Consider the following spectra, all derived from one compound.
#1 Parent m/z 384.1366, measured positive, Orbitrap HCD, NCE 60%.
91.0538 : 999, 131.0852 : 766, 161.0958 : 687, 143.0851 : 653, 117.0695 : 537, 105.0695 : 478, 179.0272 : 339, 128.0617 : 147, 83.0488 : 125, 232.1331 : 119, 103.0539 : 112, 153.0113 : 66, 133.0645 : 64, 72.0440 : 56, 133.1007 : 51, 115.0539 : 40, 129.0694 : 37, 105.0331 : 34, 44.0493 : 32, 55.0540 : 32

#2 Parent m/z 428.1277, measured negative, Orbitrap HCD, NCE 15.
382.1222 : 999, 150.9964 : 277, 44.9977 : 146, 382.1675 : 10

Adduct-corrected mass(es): 383.1293 from 384.1366 as [M+H]+, 383.1295 from 428.1277 as [M+HCOO]-.
Molecular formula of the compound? C20H21N3O3S
Assign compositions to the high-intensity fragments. from the [M+HCOO]- precursor, 382.1222 C20H20N3O3S-, 150.9964 C6H3N2OS-
Give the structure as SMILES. O=C(NCCn1cnc2ccsc2c1=O)C1(c2ccccc2)CCOCC1
